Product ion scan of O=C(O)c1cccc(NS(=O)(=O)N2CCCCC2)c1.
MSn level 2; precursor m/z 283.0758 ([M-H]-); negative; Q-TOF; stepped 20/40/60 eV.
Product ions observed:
  134.0249 / 100 C7H4NO2-
  197.9867 / 55 C7H4NO4S-
  90.0350 / 33 C6H4N-
  283.0749 / 12 C12H15N2O4S-
  153.9972 / 3 C6H4NO2S-
  148.0435 / 2 C5H10NO2S-
Collision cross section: 162.5
